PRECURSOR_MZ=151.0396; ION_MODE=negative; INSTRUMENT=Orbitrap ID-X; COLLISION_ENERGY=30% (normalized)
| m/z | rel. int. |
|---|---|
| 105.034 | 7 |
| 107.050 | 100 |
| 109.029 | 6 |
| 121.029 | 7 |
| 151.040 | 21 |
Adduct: [M-H]-
Neutral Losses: CH2O (formaldehyde) to 121.029; CO2 (carbon dioxide) to 107.050; CH2O2 (formic acid (or H2O + CO)) to 105.034
Formula: C8H8O3
Smiles: O=C(O)c1ccccc1CO
Name: 2-(HYDROXYMETHYL)BENZOIC ACID
